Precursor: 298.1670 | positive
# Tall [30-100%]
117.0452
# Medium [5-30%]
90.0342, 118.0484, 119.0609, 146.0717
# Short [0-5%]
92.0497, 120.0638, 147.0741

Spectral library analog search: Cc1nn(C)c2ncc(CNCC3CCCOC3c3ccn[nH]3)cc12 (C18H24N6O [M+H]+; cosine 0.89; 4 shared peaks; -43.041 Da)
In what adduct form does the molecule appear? [M+H]+
Which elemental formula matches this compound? C16H19N5O
Exercise: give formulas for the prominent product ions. 146.0717 C8H8N3+; 119.0609 C7H7N2+; 117.0452 C7H5N2+
Resolved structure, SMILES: Cn1nccc1C1OCCC1CNc1cc2cc[nH]c2cn1
Which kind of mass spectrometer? Bruker timsTOF Pro 2
Collision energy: 60 eV
Collision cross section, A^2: 166.7
